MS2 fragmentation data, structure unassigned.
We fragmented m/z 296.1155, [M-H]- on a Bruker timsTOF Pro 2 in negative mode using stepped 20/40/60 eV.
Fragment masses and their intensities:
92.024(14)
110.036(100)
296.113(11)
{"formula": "C15H15N5O2", "groups": "amide, benzene ring, pyrazole", "smiles": "Cc1noc(CC(NC(=O)c2cn[nH]c2)c2ccccc2)n1"}
